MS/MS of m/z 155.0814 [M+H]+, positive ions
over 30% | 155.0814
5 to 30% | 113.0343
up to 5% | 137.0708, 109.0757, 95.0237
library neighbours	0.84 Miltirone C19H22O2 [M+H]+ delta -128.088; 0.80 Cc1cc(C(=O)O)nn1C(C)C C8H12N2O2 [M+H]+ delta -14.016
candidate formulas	C7H10N2O2 (-0.7 ppm)
formula	C7H10N2O2
precursor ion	C7H11N2O2+
neutral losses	C3H6 (propene) to 113.0343
rdbe	4
smiles	CC(C)n1cnc(C(=O)O)c1
instrument	Orbitrap ID-X
collision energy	20% (normalized)
